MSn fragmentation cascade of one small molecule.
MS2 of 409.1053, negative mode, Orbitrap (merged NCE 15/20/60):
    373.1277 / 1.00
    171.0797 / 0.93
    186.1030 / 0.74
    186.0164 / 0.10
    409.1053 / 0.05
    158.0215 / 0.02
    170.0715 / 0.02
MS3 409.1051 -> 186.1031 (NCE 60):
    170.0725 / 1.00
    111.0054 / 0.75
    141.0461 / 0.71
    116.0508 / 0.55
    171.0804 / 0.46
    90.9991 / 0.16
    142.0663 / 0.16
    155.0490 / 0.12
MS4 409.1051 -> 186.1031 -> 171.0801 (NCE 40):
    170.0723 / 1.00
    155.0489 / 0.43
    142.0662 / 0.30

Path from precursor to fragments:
C19H17ClF3N4O- -(C8H5ClF3NO)-> C11H12N3- -(CH3)-> C10H9N3-
adduct: [M+Cl]-
formula: C19H17F3N4O
smiles: Cc1nn(C)c(NC(=O)NCc2cc(F)c(F)c(F)c2)c1-c1ccccc1
